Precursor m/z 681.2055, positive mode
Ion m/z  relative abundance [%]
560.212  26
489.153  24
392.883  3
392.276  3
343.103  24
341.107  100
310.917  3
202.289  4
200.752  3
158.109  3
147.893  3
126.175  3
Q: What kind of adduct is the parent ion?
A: [2M+H]+
Q: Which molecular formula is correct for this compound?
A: C17H16N4O2S
Q: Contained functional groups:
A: amide; benzene ring; thiazole
Q: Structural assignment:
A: Cc1ccc(Cc2nc(C(=O)NC3(c4ncon4)CC3)cs2)cc1
Q: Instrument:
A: Bruker timsTOF Pro 2
Q: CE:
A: 20 eV
Q: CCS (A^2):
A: 240.2
